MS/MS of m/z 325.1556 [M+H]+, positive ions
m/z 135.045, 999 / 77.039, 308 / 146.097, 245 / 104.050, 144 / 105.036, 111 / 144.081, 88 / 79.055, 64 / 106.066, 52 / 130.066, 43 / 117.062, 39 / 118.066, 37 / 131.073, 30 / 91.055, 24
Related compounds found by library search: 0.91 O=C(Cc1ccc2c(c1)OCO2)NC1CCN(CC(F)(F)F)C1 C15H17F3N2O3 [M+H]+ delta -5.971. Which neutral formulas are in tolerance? C16H27ClF2S (-2.1 ppm), C17H25O4P (-2.2 ppm), C19H20N2O3 (+2.9 ppm), C19H23ClF2 (+8.3 ppm); 42 CHNOPSFCl formulas within 10 ppm. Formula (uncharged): C19H20N2O3. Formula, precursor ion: C19H21N2O3+. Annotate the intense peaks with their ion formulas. 146.097 C10H12N+; 135.045 C8H7O2+; 105.036 C7H5O+; 104.050 C7H6N+; 77.039 C6H5+. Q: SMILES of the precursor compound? O=C(Cc1ccc2c(c1)OCO2)NC1CCN(c2ccccc2)C1. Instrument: Bruker timsTOF Pro 2. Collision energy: 60 eV. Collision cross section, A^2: 181.1.
